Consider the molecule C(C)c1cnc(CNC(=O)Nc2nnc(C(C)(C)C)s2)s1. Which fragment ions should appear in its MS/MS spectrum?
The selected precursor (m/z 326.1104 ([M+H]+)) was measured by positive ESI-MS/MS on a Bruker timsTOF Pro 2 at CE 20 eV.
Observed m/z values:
mass/charge	184.054	143.064	126.038	169.043	158.075	326.111
abundance	100	98	54	22	22	3
Collision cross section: 181.7
